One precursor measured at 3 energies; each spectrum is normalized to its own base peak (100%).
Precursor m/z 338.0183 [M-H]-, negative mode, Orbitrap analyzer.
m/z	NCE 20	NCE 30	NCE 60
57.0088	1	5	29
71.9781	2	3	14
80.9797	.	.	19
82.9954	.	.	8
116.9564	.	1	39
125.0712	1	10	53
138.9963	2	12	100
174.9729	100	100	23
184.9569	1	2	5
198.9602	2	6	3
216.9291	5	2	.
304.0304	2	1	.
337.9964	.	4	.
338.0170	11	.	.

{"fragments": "174.9729 C5H4ClN2OS-, 116.9564 C4H2ClS-, 80.9797 C4HS-, 71.9781 CN2S-, 57.0088 CHN2O-", "formula": "C14H14ClN3OS2", "smiles": "CC(NC(=S)NNC(=O)c1ccc(Cl)s1)c1ccccc1"}
